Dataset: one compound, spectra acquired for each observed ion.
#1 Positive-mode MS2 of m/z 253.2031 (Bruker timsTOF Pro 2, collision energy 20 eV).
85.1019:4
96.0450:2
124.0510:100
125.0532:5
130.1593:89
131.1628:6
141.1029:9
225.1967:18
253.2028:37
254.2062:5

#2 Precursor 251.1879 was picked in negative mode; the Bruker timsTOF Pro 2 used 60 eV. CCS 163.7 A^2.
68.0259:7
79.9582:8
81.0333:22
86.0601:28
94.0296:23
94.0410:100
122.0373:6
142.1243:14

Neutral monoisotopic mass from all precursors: 252.1958 from 253.2031 as [M+H]+; 252.1952 from 251.1879 as [M-H]-.
Formula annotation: C13H24N4O
Main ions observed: from the [M-H]- precursor, 142.1243 C8H16NO-, 94.0410 C4H4N3-, 86.0601 C4H8NO-, 81.0333 C5H5O-, 68.0259 C2H2N3-
Proper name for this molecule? N-ethyl-N-(2-ethylbutyl)-3-(1H-1,2,3-triazol-4-yl)propanamide
SMILES: CCC(CC)CN(CC)C(=O)CCc1c[nH]nn1
